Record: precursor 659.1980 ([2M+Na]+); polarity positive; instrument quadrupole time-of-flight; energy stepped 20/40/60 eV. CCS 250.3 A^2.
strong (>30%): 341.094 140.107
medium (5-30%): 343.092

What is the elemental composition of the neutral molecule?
C16H18N2O3S
Product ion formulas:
140.107 C8H14NO+
Hydrogen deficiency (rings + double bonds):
9
Substructure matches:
ester, lactam, pyridine, thiophene
Structure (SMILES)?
O=C(OCCN1CCCCCC1=O)c1cnc2ccsc2c1
